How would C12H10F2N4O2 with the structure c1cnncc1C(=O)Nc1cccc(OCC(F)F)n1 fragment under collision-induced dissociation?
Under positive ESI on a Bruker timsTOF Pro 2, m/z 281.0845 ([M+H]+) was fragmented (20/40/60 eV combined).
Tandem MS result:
81.046 ... 0.262
91.030 ... 0.103
93.021 ... 0.065
94.029 ... 0.081
108.033 ... 0.041
119.025 ... 0.134
136.028 ... 0.039
137.037 ... 0.067
143.048 ... 0.032
158.042 ... 0.142
181.042 ... 0.071
201.048 ... 0.371
216.065 ... 0.106
253.090 ... 0.071
264.059 ... 0.429
281.086 ... 1.000
CCS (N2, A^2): 154.6
